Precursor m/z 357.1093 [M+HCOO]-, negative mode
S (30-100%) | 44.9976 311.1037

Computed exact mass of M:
312.1110
Formula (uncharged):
C17H16N2O4
The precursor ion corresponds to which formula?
C18H17N2O6-
Q: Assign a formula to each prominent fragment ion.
311.1037 C17H15N2O4-
Which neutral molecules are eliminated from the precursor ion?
CH2O2 (formic acid from the adduct) to 311.1037
Connectivity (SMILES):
COc1ccc(-c2nc3ccc(NC(C)=O)cc3o2)cc1OC
Instrument:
Orbitrap ID-X
CE:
20% (normalized)
